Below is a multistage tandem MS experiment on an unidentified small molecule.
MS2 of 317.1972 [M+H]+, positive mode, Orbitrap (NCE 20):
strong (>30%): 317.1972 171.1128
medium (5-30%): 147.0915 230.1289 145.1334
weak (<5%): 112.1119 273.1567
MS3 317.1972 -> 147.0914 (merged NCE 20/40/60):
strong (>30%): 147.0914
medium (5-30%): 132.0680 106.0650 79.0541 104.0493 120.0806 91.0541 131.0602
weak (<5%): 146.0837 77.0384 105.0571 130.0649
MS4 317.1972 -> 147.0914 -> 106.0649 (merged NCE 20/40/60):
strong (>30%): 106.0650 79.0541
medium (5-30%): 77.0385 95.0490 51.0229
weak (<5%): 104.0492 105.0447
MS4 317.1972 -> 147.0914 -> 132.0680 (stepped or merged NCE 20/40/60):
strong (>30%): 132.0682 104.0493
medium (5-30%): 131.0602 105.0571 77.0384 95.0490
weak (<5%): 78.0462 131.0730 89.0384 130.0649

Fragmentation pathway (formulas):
C17H25N4O2+ -(C8H14N2O2)-> C9H11N2+ -(C2H3N)-> C7H8N+
C17H25N4O2+ -(C8H14N2O2)-> C9H11N2+ -(CH3)-> C8H8N2+
{"formula": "C17H24N4O2", "smiles": "Cn1cc(NC(=O)NCCCN2CCOCC2)c2ccccc21"}
